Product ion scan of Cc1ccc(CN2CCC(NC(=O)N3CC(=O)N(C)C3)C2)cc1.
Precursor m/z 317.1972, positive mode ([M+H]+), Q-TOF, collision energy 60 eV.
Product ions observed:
Big peaks (over 30%): 105.070 [C8H9+]. Mid-size peaks (5 to 30%): 77.039 [C6H5+] 79.054 [C6H7+] 103.055 [C8H7+].
CCS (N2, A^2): 182.2
